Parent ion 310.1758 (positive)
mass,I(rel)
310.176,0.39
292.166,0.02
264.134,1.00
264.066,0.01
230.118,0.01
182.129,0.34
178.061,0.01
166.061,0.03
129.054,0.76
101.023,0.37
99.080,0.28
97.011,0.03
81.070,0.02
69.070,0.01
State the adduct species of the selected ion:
[M+H]+
What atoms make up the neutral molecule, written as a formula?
C15H23N3O4
Neutral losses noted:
C2H6O (ethanol) to 264.134
Calc. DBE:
6
Resolved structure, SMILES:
CCOC(=O)CCC(=O)Nc1cnn(CC2CCOCC2)c1
MS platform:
Orbitrap ID-X
CE:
20% (normalized)
